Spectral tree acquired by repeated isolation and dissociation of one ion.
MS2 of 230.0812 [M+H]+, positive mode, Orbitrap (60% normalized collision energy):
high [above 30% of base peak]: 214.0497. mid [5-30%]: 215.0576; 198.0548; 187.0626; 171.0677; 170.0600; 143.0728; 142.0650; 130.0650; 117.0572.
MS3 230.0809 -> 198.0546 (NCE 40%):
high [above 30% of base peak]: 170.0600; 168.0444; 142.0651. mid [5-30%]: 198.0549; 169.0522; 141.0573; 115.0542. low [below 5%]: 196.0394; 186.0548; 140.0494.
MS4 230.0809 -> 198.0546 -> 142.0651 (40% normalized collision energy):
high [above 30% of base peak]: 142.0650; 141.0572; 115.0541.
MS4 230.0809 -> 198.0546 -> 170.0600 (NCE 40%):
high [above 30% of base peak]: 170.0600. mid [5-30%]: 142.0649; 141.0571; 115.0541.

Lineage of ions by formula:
C13H12NO3+ -(CH4O)-> C12H8NO2+ -(C2O2)-> C10H8N+
C13H12NO3+ -(CH4O)-> C12H8NO2+ -(CO)-> C11H8NO+
1. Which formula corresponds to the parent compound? C13H11NO3
2. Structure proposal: COc1ccc(C(=O)O)cc1-c1ccccn1
